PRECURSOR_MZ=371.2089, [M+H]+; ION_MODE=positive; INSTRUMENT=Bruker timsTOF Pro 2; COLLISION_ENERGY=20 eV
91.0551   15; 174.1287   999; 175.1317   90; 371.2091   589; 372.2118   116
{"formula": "C20H26N4O3", "fragments": "174.1287 C12H16N+", "smiles": "Cc1nc(C2CN(C(=O)C3CCCCN3Cc3ccccc3)CCO2)no1"}
